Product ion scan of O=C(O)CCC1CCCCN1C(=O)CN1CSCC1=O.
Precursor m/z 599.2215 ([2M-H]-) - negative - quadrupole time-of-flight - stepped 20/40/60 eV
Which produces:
strong (>30%): 299.107 [C13H19N2O4S-] 156.103 [C8H14NO2-]
weak (<5%): 225.124 [C11H17N2O3-] 186.097
